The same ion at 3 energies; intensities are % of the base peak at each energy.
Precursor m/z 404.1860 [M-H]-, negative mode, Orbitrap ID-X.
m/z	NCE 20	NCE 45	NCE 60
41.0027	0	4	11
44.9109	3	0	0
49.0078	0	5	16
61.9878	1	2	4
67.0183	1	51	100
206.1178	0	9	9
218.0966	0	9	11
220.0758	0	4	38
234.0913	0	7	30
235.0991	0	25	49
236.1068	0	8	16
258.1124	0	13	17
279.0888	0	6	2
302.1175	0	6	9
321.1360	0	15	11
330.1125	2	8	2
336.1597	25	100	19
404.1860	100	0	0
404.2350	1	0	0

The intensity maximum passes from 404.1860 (C25H26NO4-) at low energy to 67.0183 (C4H3O-) at high energy.
fragments: 336.1597 C21H22NO3-; 321.1360 C20H19NO3-; 258.1124 C15H16NO3-; 236.1068 C16H14NO-; 234.0913 C16H12NO-; 220.0758 C15H10NO-; 218.0966 C16H12N-; 67.0183 C4H3O-
formula: C25H27NO4
smiles: CCCCOC(=O)C1=C(C)NC2=C(C(=O)CC(c3ccccc3)C2)C1c1ccco1
